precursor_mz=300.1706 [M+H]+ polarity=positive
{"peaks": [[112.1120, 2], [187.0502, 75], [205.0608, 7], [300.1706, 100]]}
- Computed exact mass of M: 299.1634
- Empirical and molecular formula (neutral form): C17H21N3O2
- What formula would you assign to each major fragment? 187.0502 C10H7N2O2+
- Functional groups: amide, benzene ring, imidazole
- Write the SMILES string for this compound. CC1CCCN(C(=O)c2cccc(-n3cc[nH]c3=O)c2)CC1
- Which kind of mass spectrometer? Orbitrap ID-X
- Energy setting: NCE 20%
